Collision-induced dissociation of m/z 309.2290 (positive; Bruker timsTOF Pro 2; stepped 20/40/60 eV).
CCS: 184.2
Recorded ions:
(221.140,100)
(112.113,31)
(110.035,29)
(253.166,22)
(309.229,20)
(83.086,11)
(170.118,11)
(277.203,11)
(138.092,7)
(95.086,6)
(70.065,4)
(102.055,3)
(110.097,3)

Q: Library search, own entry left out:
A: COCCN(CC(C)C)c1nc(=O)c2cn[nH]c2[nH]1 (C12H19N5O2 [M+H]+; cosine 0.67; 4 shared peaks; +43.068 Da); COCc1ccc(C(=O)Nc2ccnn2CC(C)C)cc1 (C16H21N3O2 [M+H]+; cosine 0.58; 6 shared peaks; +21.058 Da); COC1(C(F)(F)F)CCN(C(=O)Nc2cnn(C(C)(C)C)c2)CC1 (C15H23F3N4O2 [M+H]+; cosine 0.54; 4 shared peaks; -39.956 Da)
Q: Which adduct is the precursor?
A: [M+H]+
Q: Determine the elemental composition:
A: C16H28N4O2
Q: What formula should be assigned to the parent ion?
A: C16H29N4O2+
Q: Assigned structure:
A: COC1(C)CCCN(C(=O)Nc2cnn(C(C)(C)C)c2)CC1
